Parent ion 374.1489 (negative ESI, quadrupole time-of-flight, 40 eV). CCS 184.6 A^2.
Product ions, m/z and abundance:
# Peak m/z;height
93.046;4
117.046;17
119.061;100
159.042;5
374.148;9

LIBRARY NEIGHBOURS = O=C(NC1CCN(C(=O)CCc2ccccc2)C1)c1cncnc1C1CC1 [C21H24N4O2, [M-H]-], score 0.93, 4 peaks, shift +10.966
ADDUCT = [M-H]-
FORMULA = C20H20F3N3O
PRECURSOR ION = C20H19F3N3O-
FRAGMENTS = 159.042 C8H6F3-, 119.061 C7H7N2-, 117.046 C7H5N2-
GROUPS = amide; benzene ring; pyrimidine; trifluoromethyl
SMILES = O=C(NC1CCCC1c1ccccc1C(F)(F)F)c1cncnc1C1CC1
